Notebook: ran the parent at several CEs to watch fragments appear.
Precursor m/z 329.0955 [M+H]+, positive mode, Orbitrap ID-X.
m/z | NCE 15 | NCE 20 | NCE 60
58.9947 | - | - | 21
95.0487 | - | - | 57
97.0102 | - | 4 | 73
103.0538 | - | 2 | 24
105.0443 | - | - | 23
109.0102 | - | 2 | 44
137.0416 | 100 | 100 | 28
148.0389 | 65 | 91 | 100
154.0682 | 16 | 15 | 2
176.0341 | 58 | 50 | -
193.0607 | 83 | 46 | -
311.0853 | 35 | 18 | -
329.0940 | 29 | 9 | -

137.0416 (C8H9S+) is most intense at low collision energy but is overtaken by 148.0389 (C8H6NO2+) at high collision energy.
Main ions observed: 311.0853 C17H15N2O2S+; 193.0607 C9H9N2O3+; 176.0341 C9H6NO3+; 154.0682 C8H12NS+; 148.0389 C8H6NO2+; 137.0416 C8H9S+; 109.0102 C6H5S+; 97.0102 C5H5S+. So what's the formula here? C17H16N2O3S. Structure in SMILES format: O=C(Cn1c(=O)oc2ccccc21)NCC1(c2ccsc2)CC1.
